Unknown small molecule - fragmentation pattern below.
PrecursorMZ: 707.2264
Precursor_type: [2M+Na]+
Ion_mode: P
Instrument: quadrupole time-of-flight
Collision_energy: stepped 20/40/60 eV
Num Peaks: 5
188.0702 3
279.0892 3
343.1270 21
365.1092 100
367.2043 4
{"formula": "C16H17F3N2O3", "smiles": "O=C(Nc1cccc(C(=O)N2CCC(O)(C(F)(F)F)C2)c1)C1CC1"}
